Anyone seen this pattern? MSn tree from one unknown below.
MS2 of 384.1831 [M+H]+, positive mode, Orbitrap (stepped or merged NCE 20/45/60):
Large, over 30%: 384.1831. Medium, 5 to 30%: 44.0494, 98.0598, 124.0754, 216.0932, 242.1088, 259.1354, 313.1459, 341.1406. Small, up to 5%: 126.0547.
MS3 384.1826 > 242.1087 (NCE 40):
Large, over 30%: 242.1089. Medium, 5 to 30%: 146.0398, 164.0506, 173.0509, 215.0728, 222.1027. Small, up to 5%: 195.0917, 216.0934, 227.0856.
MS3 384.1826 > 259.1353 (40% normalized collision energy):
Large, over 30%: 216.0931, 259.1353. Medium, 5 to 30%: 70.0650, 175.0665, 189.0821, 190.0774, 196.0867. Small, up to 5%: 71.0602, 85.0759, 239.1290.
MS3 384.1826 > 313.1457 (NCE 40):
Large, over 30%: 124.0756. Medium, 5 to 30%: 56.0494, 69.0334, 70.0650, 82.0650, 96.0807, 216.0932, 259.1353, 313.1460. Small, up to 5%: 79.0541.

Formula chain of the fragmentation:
C20H23FN5O2+ -(C6H10N2O2)-> C14H13FN3+
C20H23FN5O2+ -(C6H7NO2)-> C14H16FN4+
C20H23FN5O2+ -(C3H5NO)-> C17H18FN4O+
FORMULA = C20H22FN5O2
SMILES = CN1CC(C(=O)N2CCN(c3ncnc(-c4ccccc4)c3F)CC2)CC1=O
NAME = 4-[4-(5-Fluoro-6-phenylpyrimidin-4-yl)piperazine-1-carbonyl]-1-methylpyrrolidin-2-one
